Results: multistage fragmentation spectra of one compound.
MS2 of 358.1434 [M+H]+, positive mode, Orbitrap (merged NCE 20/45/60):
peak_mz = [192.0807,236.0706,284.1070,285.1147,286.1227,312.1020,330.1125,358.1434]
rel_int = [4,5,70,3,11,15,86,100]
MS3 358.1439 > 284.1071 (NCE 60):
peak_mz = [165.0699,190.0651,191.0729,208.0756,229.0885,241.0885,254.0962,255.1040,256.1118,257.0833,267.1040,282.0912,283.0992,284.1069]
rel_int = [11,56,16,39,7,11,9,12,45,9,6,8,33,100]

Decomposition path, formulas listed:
C23H20NO3+ -(C3H6O2)-> C20H14NO+
Formula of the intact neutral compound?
C23H19NO3
Which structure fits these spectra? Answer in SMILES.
CCOC(=O)Cc1cc(-c2ccccc2O)nc2ccc3ccccc3c12
